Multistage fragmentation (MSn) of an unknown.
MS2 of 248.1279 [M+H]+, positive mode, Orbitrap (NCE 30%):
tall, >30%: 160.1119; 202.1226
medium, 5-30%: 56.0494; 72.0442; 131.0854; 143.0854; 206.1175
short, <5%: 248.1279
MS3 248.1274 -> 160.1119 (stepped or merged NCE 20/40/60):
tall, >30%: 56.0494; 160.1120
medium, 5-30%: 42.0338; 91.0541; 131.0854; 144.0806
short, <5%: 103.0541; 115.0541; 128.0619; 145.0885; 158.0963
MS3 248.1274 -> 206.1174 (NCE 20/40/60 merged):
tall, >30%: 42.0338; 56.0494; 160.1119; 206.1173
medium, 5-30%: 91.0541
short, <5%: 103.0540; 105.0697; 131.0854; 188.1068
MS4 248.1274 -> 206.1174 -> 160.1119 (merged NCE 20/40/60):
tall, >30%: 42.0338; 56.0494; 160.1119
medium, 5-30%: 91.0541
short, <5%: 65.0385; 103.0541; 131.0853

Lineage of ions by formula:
C14H18NO3+ -(C3H4O3)-> C11H14N+
C14H18NO3+ -(C2H2O)-> C12H16NO2+ -(CH2O2)-> C11H14N+
FORMULA	C14H17NO3
SMILES	CC(=O)N1CCC(C(=O)O)(c2ccccc2)CC1
